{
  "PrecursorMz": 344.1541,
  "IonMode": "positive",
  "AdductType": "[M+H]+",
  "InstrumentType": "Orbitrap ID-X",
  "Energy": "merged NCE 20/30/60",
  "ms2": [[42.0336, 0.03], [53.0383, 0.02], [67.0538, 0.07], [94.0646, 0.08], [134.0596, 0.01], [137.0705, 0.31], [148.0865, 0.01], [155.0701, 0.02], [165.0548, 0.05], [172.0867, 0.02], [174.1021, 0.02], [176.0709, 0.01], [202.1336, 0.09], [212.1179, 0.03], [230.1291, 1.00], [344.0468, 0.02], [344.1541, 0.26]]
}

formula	C17H21N5OS
smiles	Cc1csc(NC(=O)C2CCCN(c3cc4c(nn3)CCC4)C2)n1
